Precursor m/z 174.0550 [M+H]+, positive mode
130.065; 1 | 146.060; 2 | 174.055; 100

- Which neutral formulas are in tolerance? C10H7NO2 (+0.3 ppm)
- MolecularFormula: C10H7NO2
- So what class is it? Organoheterocyclic compounds > Quinolines and derivatives > Quinoline carboxylic acids
- Please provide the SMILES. O=C(O)c1ccnc2ccccc12
- Can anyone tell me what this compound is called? Quinoline-4-carboxylic acid
- Instrument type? Orbitrap ID-X
- Which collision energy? NCE 20
